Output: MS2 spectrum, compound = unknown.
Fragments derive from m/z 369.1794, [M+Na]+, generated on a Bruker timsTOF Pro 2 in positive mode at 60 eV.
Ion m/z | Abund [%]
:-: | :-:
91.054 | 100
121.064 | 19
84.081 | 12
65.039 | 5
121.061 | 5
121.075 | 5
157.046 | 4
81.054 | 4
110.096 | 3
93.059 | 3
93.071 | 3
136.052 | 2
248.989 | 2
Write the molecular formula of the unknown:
C19H26N2O4
Connectivity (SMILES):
COc1ccccc1COCC(O)CN1CCCC1c1cc(C)no1
